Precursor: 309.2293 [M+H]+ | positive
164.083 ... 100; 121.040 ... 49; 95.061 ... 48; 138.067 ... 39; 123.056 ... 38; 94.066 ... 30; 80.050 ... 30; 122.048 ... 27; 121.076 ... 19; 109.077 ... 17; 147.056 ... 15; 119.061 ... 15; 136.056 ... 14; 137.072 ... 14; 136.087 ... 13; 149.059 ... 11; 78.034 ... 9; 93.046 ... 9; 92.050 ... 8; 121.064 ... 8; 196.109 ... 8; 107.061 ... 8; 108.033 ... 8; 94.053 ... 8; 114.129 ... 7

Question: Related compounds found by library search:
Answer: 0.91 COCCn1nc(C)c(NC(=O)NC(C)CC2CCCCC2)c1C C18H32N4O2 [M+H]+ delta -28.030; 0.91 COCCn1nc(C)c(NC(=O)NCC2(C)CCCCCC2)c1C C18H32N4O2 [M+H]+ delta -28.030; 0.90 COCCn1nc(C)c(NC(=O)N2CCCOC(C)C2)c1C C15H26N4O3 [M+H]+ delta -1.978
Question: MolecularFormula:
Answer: C16H28N4O2
Question: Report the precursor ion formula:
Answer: C16H29N4O2+
Question: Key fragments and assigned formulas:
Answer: 164.083 C8H10N3O+; 138.067 C6H8N3O+; 123.056 C6H7N2O+; 122.048 C6H6N2O+; 121.040 C6H5N2O+; 95.061 C5H7N2+; 94.066 C6H8N+; 80.050 C5H6N+
Question: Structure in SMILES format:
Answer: COCCn1nc(C)c(NC(=O)N2CC(C)CC(C)C2)c1C
Question: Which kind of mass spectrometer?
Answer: Bruker timsTOF Pro 2
Question: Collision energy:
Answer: 60 eV
Question: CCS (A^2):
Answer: 182.2
